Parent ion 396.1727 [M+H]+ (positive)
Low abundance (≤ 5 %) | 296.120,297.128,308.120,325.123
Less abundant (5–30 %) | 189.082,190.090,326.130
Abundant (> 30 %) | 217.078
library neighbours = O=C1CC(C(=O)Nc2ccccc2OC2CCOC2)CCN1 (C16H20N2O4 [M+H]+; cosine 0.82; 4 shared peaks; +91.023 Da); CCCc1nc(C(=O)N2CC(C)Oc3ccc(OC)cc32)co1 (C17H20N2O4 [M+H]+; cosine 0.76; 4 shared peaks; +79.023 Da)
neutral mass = 395.1645
candidate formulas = C10H25F3N7O4P (-0.9 ppm), C22H22FN3O3 (+2.3 ppm), C30H21N (-5.0 ppm), C18H28ClF2NO4 (-5.2 ppm), C15H27F2N5OS2 (+7.4 ppm); 100 CHNOPSFCl formulas within 10 ppm
formula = C22H22FN3O3
rdbe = 13
groups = amide, benzene ring, pyrazole, aryl fluoride
smiles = c1ccc(OC2CCOC2)c(NC(=O)c2ccc(-n3nc(C)cc3C)c(F)c2)c1
name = 4-(3,5-dimethyl-1H-pyrazol-1-yl)-3-fluoro-N-[2-(oxolan-3-yloxy)phenyl]benzamide
instrument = Bruker timsTOF Pro 2
collision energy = 40 eV
ccs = 186.0
